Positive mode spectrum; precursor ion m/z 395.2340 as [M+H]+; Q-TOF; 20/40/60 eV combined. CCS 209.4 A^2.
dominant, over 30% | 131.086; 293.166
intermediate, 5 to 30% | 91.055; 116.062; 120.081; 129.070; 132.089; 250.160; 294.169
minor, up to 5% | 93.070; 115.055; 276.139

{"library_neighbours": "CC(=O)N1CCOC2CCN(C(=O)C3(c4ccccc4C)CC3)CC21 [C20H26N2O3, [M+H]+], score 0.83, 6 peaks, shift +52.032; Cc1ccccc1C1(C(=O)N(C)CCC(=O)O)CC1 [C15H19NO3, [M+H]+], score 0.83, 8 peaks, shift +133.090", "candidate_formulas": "C24H30N2O3 (+2.7 ppm), C19H36FO5P (-4.4 ppm), C13H30N8O6 (-5.3 ppm), C12H27F5N8O (+10.0 ppm); 53 CHNOPSFCl formulas within 10 ppm", "formula": "C24H30N2O3", "fragments": "293.166 C19H21N2O+, 131.086 C10H11+, 91.055 C7H7+", "diagnostic_ions": "91.055 = benzyl/tropylium", "smiles": "O=C(NCc1ccc(COC2CCOCC2)cc1)NCc1ccc(C2CC2)cc1", "name": "1-[(4-cyclopropylphenyl)methyl]-3-({4-[(oxan-4-yloxy)methyl]phenyl}methyl)urea"}
